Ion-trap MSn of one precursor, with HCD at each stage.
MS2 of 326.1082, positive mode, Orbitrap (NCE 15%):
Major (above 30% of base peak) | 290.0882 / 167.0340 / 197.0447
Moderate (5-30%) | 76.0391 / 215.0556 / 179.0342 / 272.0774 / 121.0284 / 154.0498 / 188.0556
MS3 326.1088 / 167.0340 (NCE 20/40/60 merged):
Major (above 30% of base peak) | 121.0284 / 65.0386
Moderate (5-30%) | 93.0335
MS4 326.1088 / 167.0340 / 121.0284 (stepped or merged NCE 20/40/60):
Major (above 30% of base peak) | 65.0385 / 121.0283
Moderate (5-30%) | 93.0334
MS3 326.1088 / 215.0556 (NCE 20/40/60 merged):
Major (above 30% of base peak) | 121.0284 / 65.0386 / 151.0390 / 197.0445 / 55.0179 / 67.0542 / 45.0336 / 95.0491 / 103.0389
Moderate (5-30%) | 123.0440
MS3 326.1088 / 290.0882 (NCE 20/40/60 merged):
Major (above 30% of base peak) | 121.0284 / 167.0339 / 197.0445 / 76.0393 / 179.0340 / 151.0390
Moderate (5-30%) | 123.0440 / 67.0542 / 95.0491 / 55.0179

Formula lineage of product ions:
C11H20NO10+, minus C3H13NO6 gives C8H7O4+, minus CH2O2 gives C7H5O2+
C11H20NO10+, minus C2H9NO4 gives C9H11O6+
C11H20NO10+, minus H4O2 gives C11H16NO8+
Question: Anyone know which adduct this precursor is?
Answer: [M+H]+
Question: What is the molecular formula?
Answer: C11H19NO10
Question: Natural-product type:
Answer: Carbohydrates; Aminosugars and aminoglycosides; Aminosugars
Question: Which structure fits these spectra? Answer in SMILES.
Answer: O=C(CO)NC1C(O)CC(O)(C(=O)O)OC1C(O)C(O)CO
Question: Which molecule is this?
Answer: 3,5-Dideoxy-5-((Hydroxyacetyl)amino)-D-glycero-D-galacto-2-nonulosonic Acid
Question: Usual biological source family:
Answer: Hominidae
